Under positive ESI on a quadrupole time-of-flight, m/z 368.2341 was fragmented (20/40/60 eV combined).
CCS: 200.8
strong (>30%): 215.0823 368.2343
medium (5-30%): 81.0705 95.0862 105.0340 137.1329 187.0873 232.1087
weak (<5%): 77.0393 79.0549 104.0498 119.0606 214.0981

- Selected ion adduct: [M+H]+
- Give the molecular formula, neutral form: C22H29N3O2
- Please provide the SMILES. c1ccccc1-c1nnc(CCCC(=O)NC2CC3CCC2(C)C3(C)C)o1
